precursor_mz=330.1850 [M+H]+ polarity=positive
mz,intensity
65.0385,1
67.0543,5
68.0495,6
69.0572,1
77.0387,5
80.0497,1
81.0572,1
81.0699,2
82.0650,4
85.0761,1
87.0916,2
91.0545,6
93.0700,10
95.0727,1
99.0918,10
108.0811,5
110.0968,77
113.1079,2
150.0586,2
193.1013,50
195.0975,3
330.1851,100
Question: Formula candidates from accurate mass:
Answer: C15H24F5NO (-0.2 ppm), C15H27N3O3S (+1.2 ppm), C13H24FN7S (-6.3 ppm); 32 CHNOPSFCl formulas within 10 ppm
Question: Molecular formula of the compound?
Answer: C15H27N3O3S
Question: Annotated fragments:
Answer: 110.0968 C7H12N+, 99.0918 C5H11N2+, 93.0700 C7H9+, 91.0545 C7H7+, 68.0495 C4H6N+
Question: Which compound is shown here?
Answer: 1-(5-cyclopropylpyrrolidine-2-carbonyl)-4-(2-methanesulfonylethyl)piperazine
Question: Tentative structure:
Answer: CS(=O)(=O)CCN1CCN(C(=O)C2CCC(C3CC3)N2)CC1
Question: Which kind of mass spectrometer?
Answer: Bruker timsTOF Pro 2
Question: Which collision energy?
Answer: stepped 20/40/60 eV
Question: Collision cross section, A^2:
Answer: 169.6
